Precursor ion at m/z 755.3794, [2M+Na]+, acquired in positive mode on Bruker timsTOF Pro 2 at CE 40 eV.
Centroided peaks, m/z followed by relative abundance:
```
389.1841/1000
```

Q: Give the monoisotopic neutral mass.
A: 366.1943
Q: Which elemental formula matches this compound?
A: C22H26N2O3
Q: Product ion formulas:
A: 389.1841 C22H26N2NaO3+
